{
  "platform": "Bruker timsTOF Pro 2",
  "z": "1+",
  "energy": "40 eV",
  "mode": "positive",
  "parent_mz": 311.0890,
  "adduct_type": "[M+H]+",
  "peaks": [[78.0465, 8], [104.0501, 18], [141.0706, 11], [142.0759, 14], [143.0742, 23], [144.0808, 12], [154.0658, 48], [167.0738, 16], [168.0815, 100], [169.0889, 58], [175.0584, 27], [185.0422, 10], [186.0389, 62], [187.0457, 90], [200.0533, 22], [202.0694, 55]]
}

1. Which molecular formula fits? C14H18N2O2S2
2. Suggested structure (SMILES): c1c(CN(C)C)cccc1NS(=O)(=O)c1ccc(C)s1
